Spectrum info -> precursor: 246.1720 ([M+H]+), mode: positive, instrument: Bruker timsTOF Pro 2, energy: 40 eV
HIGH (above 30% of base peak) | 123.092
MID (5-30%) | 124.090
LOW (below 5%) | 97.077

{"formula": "C13H19N5", "groups": "pyrazole", "smiles": "Cc1cnc(C)c(NCc2c(C)nn(C)c2C)n1"}
